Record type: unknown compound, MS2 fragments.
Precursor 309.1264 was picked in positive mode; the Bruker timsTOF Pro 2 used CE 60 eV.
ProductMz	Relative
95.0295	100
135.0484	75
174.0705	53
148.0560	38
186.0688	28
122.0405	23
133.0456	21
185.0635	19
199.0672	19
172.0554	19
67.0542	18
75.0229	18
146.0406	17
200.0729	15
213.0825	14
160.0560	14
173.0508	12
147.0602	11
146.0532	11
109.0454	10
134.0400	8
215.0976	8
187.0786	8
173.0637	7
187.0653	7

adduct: [M+H]+
neutral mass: 308.1186
precursor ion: C16H14FN6+
diagnostic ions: 109.0454 = fluorobenzyl
formula: C16H13FN6
rdbe: 13
smiles: c1(-n2nc(Cn3cnc(C#N)n3)c3c2CCC3)ccc(F)cc1
